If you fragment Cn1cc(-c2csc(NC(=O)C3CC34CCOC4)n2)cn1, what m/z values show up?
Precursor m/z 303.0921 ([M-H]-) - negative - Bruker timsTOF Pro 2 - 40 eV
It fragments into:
# above 30% of base peak
165.067; 178.031; 179.040
# 5-30%
135.057; 163.007; 175.021; 190.044; 239.094; 303.092
# below 5%
145.052; 198.068; 225.076
CCS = 179.3
